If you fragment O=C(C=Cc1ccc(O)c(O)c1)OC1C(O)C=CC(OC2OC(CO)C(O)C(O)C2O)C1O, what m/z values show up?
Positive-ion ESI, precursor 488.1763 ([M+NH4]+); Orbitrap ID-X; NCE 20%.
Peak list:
{"mass": [309.097,291.087,273.076,181.050,163.039,111.044],
 "intensity": [29,97,4,12,100,9]}
